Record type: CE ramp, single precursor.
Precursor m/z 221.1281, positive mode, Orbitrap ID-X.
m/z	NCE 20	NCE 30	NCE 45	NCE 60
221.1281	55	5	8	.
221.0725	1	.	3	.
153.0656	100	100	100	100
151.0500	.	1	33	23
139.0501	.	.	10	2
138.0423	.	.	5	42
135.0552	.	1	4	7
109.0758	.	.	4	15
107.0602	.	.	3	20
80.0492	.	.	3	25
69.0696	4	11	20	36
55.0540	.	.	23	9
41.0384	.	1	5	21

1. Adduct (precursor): [M+H]+
2. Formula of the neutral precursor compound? C12H16N2O2
3. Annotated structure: CN(c1cc(C(=O)O)ccn1)C1CCCC1
